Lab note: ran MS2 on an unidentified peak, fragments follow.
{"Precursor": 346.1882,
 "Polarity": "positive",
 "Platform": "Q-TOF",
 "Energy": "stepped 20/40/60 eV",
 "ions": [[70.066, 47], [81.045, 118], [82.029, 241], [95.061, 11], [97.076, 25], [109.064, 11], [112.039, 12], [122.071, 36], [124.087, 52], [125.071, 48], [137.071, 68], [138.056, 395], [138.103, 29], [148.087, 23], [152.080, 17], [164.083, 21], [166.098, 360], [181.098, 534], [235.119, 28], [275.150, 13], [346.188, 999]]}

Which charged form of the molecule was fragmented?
[M+H]+
Neutral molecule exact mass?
345.1801
Which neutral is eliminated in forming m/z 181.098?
C8H11N3O
What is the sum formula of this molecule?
C17H23N5O3
rdbe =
9
Substructures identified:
amide, aniline nitrogen, morpholine, pyrimidine
Inferred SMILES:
CCc1onc(C)c1C(=O)N1CCOC(c2ccnc(N(C)C)n2)C1
